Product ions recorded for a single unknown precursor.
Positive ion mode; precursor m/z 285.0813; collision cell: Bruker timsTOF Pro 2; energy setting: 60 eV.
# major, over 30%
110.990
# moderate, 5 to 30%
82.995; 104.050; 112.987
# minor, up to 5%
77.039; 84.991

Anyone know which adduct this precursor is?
[M+H]+
Based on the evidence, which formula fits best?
C14H12N4OS
Which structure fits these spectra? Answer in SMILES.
n1[nH]c(CNC(=O)c2cccs2)nc1-c1ccccc1
What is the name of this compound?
N-[(3-phenyl-1H-1,2,4-triazol-5-yl)methyl]thiophene-2-carboxamide
